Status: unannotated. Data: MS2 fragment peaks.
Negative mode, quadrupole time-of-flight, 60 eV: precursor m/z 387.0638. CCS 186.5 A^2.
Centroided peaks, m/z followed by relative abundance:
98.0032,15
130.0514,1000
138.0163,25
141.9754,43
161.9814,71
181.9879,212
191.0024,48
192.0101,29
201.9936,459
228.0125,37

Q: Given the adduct [M-H]-, what is the neutral mass? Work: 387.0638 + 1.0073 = 388.0711 Da.
Taking C16H15F3N2O4S from the 209 candidates at 10 ppm (+1.6 ppm error, RDBE 9).
Observed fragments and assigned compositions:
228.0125 C12H6NO2S-, loss of C4H8F3NO2
201.9936 C8H3F3NS-, loss of C8H11NO4
181.9879 C8H2F2NS-, loss of C8H12FNO4
161.9814 C8HFNS-, loss of C8H13F2NO4
130.0514 C5H8NO3-, loss of C11H6F3NOS
Fragmentation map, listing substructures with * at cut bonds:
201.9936 *c1nc2cc(C(F)(F)F)ccc2s1
130.0514 *N1CCOC(C(=O)O)C1
Our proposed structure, O=C(O)C1CN(C(=O)CCc2nc3cc(C(F)(F)F)ccc3s2)CCO1, matches the formula C16H15F3N2O4S.
